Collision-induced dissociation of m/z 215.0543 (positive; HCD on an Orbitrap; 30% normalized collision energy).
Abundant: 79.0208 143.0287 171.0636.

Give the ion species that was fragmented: [M+Na]+
neutral_monoisotopic_mass: 192.0647
Candidate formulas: C8H8N4O2 (+1.8 ppm), C5H9FN4O3 (-4.1 ppm), C8H16OS2 (+4.3 ppm)
Which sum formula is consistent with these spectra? C8H8N4O2
Count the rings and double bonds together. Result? 7
